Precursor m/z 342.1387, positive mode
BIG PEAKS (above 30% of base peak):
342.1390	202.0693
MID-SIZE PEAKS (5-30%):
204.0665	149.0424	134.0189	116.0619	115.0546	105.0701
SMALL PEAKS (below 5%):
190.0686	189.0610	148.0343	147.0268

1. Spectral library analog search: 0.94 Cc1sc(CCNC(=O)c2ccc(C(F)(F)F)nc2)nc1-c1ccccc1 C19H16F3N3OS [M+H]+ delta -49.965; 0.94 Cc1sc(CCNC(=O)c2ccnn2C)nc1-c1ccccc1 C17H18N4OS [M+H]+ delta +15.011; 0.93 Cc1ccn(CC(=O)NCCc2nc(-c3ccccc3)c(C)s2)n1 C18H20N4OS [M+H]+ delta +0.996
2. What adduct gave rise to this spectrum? [M+H]+
3. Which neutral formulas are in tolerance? C17H19N5OS (+1.1 ppm), C15H21FN3O3P (+2.8 ppm), C11H21ClF5N3O (+6.1 ppm), C13H21F2NO7 (+8.3 ppm); 54 CHNOPSFCl formulas within 10 ppm
4. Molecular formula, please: C17H19N5OS
5. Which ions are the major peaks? 202.0693 C12H12NS+, 190.0686 C11H12NS+, 189.0610 C11H11NS+
6. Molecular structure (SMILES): Cc1sc(CCNC(=O)C(C)n2cncn2)nc1-c1ccccc1
7. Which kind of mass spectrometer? Bruker timsTOF Pro 2
8. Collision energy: stepped 20/40/60 eV
9. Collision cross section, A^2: 179.6
